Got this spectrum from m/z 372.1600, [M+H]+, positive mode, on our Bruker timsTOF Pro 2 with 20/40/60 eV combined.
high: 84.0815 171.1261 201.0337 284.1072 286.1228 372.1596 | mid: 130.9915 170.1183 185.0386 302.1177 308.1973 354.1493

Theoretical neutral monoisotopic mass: 371.1515
Candidate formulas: C18H27Cl2N3O (-1.1 ppm), C16H25N3O5S (+3.3 ppm), C11H23F2N7O3S (-6.4 ppm), C12H18F5N7O (+9.2 ppm); 74 CHNOPSFCl formulas within 10 ppm
Elemental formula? C16H25N3O5S
Precursor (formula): C16H26N3O5S+
Which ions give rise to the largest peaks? 354.1493 C16H24N3O4S+; 286.1228 C12H20N3O3S+; 284.1072 C12H18N3O3S+; 171.1261 C9H17NO2+; 84.0815 C5H10N+
Parent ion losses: H2O (water) to 354.1493
Putative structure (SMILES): CC1(C)CN(S(=O)(=O)c2cnn(C3CCOC3)c2)CC2(CCOC2)O1
Compound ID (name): 7,7-dimethyl-9-{[1-(oxolan-3-yl)-1H-pyrazol-4-yl]sulfonyl}-2,6-dioxa-9-azaspiro[4.5]decane
